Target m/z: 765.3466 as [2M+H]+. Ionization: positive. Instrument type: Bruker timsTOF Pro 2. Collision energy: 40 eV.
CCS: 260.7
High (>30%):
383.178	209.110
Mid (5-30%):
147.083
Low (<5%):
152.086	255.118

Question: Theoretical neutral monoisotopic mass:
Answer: 382.1693
Question: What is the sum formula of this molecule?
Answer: C22H23FN2O3
Question: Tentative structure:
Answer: O=C1CN(C(=O)C2CCCc3c(O)cccc32)CCN1Cc1cccc(F)c1
